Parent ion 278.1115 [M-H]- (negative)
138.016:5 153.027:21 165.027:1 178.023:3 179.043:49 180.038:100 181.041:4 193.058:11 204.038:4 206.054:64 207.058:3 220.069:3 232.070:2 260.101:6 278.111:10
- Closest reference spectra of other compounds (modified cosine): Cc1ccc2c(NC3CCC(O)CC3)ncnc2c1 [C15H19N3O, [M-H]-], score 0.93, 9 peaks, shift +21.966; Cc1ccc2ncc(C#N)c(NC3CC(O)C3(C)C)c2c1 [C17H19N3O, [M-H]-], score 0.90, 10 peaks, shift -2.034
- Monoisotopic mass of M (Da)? 279.1183
- Formulas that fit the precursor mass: C6H17ClF3N7 (+0.6 ppm), C14H15F2N3O (+1.6 ppm), C8H17N5O6 (+3.2 ppm), C12H20F2NO2P (-4.3 ppm), C17H14FN3 (+5.7 ppm); 18 CHNOPSFCl formulas within 10 ppm
- Formula: C14H15F2N3O
- Elemental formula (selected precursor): C14H14F2N3O-
- Output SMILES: OC1CCC(Nc2cnc3cc(F)c(F)cc3n2)CC1
- Which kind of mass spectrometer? Bruker timsTOF Pro 2
- Collision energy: 40 eV
